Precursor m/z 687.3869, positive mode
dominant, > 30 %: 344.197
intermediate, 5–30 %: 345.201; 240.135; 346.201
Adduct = [2M+H]+
Formula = C19H25N3O3
Fragments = 344.197 C19H26N3O3+, 240.135 C11H18N3O3+
Smiles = CC(c1ccccc1)N1CC(C(=O)N2CCCC(C(N)=O)C2)CC1=O
Name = 1-[5-oxo-1-(1-phenylethyl)pyrrolidine-3-carbonyl]piperidine-3-carboxamide
Instrument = Bruker timsTOF Pro 2
Collision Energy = 20 eV
Ccs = 261.9
